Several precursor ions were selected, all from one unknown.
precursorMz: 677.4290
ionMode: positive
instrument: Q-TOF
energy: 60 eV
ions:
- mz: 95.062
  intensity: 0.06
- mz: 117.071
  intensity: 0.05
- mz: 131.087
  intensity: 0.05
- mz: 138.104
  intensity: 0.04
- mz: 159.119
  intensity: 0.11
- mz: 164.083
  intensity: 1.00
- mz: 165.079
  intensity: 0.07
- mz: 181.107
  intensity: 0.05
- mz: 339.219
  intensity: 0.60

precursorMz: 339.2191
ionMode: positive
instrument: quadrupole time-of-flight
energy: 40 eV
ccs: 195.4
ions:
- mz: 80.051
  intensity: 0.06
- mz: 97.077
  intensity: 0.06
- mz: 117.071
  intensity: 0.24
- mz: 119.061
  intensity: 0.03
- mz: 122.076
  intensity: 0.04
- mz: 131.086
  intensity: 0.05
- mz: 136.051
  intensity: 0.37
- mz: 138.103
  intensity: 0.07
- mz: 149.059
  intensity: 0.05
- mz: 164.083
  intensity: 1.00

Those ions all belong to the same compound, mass 338.2109 from 677.4290 as [2M+H]+; 338.2118 from 339.2191 as [M+H]+.
Question: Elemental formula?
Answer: C20H26N4O
Question: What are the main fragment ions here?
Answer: from the [2M+H]+ precursor, 165.079 C7H9N4O+, 164.083 C8H10N3O+, 159.119 C12H15+, 131.087 C10H11+, 95.062 C5H7N2+
Question: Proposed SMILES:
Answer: C1CC(CNC(=O)Nc2cn(C)nc2C2CC2)CCc2ccccc21
